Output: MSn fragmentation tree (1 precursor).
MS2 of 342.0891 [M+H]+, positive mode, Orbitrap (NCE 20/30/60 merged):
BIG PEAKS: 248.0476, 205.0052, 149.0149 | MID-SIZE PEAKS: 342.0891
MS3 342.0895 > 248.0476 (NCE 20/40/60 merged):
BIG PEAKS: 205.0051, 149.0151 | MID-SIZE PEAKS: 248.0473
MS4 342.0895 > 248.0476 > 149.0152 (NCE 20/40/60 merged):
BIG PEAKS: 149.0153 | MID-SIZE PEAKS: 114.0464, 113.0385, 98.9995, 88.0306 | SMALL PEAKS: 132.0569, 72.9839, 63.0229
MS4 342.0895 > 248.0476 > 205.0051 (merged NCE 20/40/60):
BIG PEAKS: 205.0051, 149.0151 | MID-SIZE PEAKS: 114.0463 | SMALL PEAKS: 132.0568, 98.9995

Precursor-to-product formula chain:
C19H17ClNO3+ -(C6H6O)-> C13H11ClNO2+ -(C4H5NO2)-> C9H6Cl+
C19H17ClNO3+ -(C6H6O)-> C13H11ClNO2+ -(C2H5N)-> C11H6ClO2+
formula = C19H16ClNO3
smiles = c1cc(Cl)ccc1-c1ccc(C(=O)NCCOc2ccccc2)o1
name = 5-(4-chlorophenyl)-N-(2-phenoxyethyl)furan-2-carboxamide
